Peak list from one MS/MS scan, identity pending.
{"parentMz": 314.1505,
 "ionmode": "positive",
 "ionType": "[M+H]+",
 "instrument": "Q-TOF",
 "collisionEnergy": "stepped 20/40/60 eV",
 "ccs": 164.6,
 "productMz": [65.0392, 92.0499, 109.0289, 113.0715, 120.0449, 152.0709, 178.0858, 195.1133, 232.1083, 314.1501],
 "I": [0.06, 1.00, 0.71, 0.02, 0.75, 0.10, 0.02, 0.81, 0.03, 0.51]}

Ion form [M+H]+; neutral M computed as 314.1505 - 1.0073 = 313.1432.
Accurate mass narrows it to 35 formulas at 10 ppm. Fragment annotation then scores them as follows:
C14H20FN3O4 -1.8 ppm, 99%
C17H19N3O3 +1.9 ppm, 100%
C12H20ClN7O +4.6 ppm, 100%
C11H20N7O2P +5.2 ppm, 100%
C10H16FN9O2 +6.8 ppm, 100%
Parsimony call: C17H19N3O3 (+1.9 ppm, RDBE 10) beats C12H20ClN7O, which covers the fragments equally but needs more heteroatom kinds.
Annotated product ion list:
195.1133 C10H15N2O2+, loss of C7H5NO
152.0709 C8H10NO2+, loss of C9H10N2O
120.0449 C7H6NO+, loss of C10H14N2O2
109.0289 C6H5O2+, loss of C11H15N3O
92.0499 C6H6N+, loss of C11H14N2O3
65.0392 C5H5+, loss of C12H15N3O3
Bond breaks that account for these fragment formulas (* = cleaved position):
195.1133 *N1CCN(C(=O)c2ccc(C)o2)CC1
120.0449 *C(=O)Cc1ccccn1
109.0289 *C(=O)c1ccc(C)o1
92.0499 *Cc1ccccn1
Pretty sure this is Cc1ccc(C(=O)N2CCN(C(=O)Cc3ccccn3)CC2)o1 - formula checks out as C17H19N3O3.
